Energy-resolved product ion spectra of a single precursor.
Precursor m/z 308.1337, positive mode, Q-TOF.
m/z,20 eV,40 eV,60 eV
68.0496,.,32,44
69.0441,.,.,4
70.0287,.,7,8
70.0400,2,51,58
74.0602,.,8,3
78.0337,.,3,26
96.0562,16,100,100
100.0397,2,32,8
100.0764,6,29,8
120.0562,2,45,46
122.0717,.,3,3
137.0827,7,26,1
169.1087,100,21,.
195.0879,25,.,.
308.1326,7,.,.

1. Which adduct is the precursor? [M+H]+
2. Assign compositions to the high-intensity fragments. 195.0879 C8H11N4O2+, 169.1087 C7H13N4O+, 137.0827 C6H9N4+, 100.0764 C5H10NO+, 100.0397 C4H6NO2+, 78.0337 C5H4N+, 70.0400 C2H4N3+, 68.0496 C4H6N+
3. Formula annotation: C11H16F3N5O2
4. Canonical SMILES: COC1CC(c2ncn[nH]2)N(C(=O)NC(C)C(F)(F)F)C1
